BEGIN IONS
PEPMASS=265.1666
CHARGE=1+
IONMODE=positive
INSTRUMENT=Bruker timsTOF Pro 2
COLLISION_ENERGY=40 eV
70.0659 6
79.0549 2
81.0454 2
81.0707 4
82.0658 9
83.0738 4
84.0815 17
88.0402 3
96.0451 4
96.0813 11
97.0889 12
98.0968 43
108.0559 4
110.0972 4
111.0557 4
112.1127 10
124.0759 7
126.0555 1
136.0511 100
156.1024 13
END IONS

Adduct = [M+H]+
Neutral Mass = 264.1586
Precursor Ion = C13H21N4O2+
Diagnostic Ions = 84.0815 = tetrahydropyridinium (piperidine type)
Formula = C13H20N4O2
Smiles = COC1(C)CCCN(C(=O)Nc2ccnnc2C)C1
